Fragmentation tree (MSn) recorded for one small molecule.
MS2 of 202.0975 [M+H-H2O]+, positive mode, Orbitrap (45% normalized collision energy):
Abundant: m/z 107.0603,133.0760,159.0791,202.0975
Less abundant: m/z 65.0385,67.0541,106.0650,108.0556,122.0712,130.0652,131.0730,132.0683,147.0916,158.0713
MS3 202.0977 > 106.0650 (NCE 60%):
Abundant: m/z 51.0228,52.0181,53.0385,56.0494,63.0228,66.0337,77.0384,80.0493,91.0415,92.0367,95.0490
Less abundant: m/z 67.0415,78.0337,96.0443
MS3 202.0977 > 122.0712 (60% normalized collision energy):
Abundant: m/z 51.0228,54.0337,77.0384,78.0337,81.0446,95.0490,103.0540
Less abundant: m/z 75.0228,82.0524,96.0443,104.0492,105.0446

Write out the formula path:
C11H12N3O+ -(C4H4N2O)-> C7H8N+
{"formula": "C11H13N3O2", "smiles": "c1(C)cc(C(=O)O)c(C)n1-c1ccn(C)n1"}
